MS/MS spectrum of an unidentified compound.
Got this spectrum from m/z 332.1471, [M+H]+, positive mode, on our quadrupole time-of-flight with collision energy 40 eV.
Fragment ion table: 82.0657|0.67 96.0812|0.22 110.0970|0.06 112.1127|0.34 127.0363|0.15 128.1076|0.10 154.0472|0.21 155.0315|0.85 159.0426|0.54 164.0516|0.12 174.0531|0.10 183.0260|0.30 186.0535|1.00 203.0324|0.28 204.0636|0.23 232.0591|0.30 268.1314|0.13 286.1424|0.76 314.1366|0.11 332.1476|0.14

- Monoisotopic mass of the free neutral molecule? 331.1395
- PRECURSOR_FORMULA: C16H21F3NO3+
- What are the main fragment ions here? 286.1424 C15H19F3NO+, 232.0591 C10H9F3NO2+, 204.0636 C9H9F3NO+, 203.0324 C9H6F3O2+, 186.0535 C9H7F3N+, 159.0426 C8H6F3+, 112.1127 C7H14N+, 82.0657 C5H8N+
- Note: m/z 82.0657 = C5H8N+
- Precursor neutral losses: CH2O2 (formic acid (or H2O + CO)) to 286.1424
- What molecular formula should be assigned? C16H20F3NO3
- RDBE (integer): 6
- Groups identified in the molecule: carboxylic acid; alcohol; tertiary amine; benzene ring; piperidine; trifluoromethyl
- Name: 2-(4-ethyl-4-hydroxypiperidin-1-yl)-2-[2-(trifluoromethyl)phenyl]acetic acid
- Proposed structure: CCC1(O)CCN(C(C(=O)O)c2ccccc2C(F)(F)F)CC1
